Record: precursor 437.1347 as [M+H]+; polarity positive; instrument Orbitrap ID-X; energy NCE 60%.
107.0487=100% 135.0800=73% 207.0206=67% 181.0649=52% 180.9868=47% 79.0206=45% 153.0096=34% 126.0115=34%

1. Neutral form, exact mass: 436.1289
2. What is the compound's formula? C22H25ClO7
3. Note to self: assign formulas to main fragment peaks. 207.0206 C11H8ClO2+; 181.0649 C13H9O+; 135.0800 C9H11O+; 107.0487 C7H7O+
4. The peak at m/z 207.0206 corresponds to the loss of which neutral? C11H18O5
5. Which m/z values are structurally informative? 107.0487 = hydroxybenzyl
6. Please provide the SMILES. CCOc1ccc(Cc2cc(C34OCC(CO)(O3)C(O)C(O)C4O)ccc2Cl)cc1
7. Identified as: Ertugliflozin
